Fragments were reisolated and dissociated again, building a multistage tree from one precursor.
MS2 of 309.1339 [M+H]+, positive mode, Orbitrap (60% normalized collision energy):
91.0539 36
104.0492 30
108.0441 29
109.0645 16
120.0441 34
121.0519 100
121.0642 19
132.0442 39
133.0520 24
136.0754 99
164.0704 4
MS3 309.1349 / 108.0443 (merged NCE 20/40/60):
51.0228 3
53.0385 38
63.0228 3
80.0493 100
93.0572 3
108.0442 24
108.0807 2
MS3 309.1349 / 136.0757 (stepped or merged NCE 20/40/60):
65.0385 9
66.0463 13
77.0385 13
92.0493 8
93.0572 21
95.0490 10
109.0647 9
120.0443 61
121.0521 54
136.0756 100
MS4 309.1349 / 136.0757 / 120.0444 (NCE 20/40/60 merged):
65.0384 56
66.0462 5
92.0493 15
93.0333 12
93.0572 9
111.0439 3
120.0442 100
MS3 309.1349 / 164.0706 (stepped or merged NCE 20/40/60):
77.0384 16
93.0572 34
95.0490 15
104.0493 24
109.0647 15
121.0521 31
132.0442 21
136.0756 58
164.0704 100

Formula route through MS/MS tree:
C17H17N4O2+, minus C11H11N3O gives C6H6NO+
C17H17N4O2+, minus C9H7N3O gives C8H10NO+, minus CH4 gives C7H6NO+
C17H17N4O2+, minus C8H7N3 gives C9H10NO2+
1. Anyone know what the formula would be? C17H16N4O2
2. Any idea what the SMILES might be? c1cccc(-c2cn(CC(=O)Nc3ccccc3OC)nn2)c1
